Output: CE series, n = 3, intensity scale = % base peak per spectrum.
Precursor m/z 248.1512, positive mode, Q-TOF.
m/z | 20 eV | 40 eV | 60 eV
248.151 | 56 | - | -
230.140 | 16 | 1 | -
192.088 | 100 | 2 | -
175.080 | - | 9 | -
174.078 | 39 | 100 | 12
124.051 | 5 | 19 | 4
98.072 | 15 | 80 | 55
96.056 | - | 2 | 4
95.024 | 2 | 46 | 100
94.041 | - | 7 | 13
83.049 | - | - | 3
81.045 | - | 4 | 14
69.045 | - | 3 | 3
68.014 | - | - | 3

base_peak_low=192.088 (C8H10N5O+); base_peak_high=95.024 (C4H3N2O+)
ADDUCT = [M+H]+
FORMULA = C12H17N5O
NAME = N-[1-(butan-2-yl)-5-methyl-1H-pyrazol-3-yl]-1H-pyrazole-4-carboxamide
SMILES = N(C(=O)c1cn[nH]c1)c1cc(C)n(C(C)CC)n1
